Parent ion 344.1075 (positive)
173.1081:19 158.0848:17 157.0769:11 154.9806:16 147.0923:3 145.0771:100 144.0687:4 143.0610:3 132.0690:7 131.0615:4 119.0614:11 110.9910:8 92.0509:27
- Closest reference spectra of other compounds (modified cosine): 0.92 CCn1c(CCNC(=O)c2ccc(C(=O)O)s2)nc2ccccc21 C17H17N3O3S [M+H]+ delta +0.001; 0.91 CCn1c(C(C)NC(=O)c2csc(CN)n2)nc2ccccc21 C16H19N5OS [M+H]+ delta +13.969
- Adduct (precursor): [M+H]+
- What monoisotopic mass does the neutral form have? 343.0991
- Formulas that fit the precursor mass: C17H17N3O3S (+3.4 ppm), C9H21N5O5S2 (+5.3 ppm), C13H21F3NO2PS (+5.7 ppm), C19H18ClNO3 (+7.9 ppm); 77 CHNOPSFCl formulas within 10 ppm
- Deduce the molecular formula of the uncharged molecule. C17H17N3O3S
- To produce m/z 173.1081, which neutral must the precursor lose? C6H5NO3S
- Write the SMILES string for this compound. CCn1c(C(C)NC(=O)c2ccc(C(=O)O)s2)nc2ccccc21
- Instrument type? Bruker timsTOF Pro 2
- Which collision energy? 60 eV
- CCS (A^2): 184.8
